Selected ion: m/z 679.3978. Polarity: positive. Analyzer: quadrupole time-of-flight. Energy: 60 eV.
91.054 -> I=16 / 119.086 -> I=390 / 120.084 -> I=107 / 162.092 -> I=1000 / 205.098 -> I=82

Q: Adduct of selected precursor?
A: [2M+H]+
Q: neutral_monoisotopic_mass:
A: 339.1947
Q: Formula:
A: C20H25N3O2
Q: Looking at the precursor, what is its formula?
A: C40H51N6O4+
Q: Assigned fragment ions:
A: 205.098 C11H13N2O2+, 162.092 C10H12NO+, 119.086 C9H11+
Q: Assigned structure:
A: CC(NC(=O)NC(C)c1cccc(NC(C)=O)c1)c1ccc(C)cc1
